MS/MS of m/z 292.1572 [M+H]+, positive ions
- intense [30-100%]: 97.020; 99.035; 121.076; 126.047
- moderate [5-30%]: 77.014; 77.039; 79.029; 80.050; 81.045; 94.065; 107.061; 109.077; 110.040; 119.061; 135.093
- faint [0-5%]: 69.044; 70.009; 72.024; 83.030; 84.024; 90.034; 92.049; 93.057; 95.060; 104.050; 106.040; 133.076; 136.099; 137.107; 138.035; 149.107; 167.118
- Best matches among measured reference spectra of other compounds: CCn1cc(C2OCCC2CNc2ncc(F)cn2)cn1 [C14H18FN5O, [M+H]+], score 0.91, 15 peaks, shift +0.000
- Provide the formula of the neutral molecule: C14H18FN5O
- Anyone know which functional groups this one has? pyrazole; pyrimidine; aryl fluoride
- Any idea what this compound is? N-{[(2R,3S)-2-(1-ethyl-1H-pyrazol-5-yl)oxolan-3-yl]methyl}-5-fluoropyrimidin-2-amine
- What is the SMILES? CCn1nccc1C1OCCC1CNc1ncc(F)cn1
- Instrument: Bruker timsTOF Pro 2
- CE: 60 eV
- CCS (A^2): 164.3
